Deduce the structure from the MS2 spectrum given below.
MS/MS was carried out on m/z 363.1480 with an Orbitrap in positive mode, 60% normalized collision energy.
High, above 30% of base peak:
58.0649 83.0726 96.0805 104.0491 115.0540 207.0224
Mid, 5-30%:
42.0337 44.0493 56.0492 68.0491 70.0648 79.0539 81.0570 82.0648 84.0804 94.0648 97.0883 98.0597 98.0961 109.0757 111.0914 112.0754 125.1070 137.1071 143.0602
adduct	[M+H]+
fragments	207.0224 C9H7N2O2S+, 96.0805 C6H10N+, 94.0648 C6H8N+, 83.0726 C5H9N+, 82.0648 C5H8N+, 70.0648 C4H8N+, 58.0649 C3H8N+, 56.0492 C3H6N+
formula	C17H22N4O3S
rdbe	9
groups	tertiary amine; sulfonamide; benzene ring; piperidine; morpholine; pyrazole
smiles	CN1CCC2OCCN(S(=O)(=O)c3cnn(-c4ccccc4)c3)C2C1
